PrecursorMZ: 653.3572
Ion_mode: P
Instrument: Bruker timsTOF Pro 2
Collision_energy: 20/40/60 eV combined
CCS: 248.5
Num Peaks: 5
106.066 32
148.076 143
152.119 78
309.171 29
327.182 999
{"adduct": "[2M+H]+", "neutral_mass": "326.1743", "formula": "C18H22N4O2", "fragments": "327.182 C18H23N4O2+, 152.119 C8H14N3+, 148.076 C9H10NO+, 106.066 C7H8N+", "smiles": "CC(=O)Nc1ccc(CC(=O)Nc2cc(C3CCCC3)[nH]n2)cc1"}
